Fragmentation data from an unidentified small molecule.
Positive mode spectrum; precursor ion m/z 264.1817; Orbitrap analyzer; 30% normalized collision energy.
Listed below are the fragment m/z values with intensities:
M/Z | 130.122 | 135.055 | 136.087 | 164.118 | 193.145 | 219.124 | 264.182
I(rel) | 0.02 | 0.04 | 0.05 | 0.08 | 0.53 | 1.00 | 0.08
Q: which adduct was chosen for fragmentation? [M+H]+. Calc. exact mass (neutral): 263.1746. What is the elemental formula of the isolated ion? C13H22N5O+. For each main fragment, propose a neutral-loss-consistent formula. 219.124 C11H15N4O+; 193.145 C10H17N4+; 164.118 C9H14N3+; 136.087 C7H10N3+. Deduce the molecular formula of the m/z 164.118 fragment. C9H14N3+. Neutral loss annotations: C2H7N (dimethylamine or ethylamine) to 219.124. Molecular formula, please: C13H21N5O. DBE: 6. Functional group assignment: urea, piperidine. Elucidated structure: CCNC(=O)N1CCCC(c2nnc3n2CCC3)C1.
